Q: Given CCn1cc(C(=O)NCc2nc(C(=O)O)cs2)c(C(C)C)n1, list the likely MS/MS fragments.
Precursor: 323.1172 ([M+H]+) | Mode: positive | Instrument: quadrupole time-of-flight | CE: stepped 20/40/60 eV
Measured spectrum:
95.024	5
109.040	3
109.076	4	C6H9N2+
119.061	3	C7H7N2+
123.056	6	C6H7N2O+
135.054	4	C7H7N2O+
137.072	12	C7H9N2O+
137.108	3	C8H13N2+
152.082	4	C7H10N3O+
162.067	3	C8H8N3O+
163.083	4
165.103	100	C9H13N2O+
194.129	4	C10H16N3O+
196.055	3
206.129	3
323.118	13	C14H19N4O3S+
